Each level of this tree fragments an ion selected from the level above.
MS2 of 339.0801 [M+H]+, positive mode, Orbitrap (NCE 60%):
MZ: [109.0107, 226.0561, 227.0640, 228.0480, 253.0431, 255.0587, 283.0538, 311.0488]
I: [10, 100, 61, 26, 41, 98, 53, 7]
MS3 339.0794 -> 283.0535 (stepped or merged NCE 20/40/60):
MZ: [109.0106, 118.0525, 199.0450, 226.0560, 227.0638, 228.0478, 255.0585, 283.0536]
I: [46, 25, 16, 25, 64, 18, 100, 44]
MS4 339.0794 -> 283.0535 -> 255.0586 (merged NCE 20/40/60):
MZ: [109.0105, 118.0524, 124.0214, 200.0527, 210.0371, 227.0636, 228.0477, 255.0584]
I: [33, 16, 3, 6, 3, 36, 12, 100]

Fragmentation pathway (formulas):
C18H15N2O3S+ -(C3H4O)-> C15H11N2O2S+ -(CO)-> C14H11N2OS+
1. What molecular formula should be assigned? C18H14N2O3S
2. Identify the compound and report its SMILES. O=C(Nc1ccc(-c2nc3ccccc3s2)cc1)C1=COCCO1
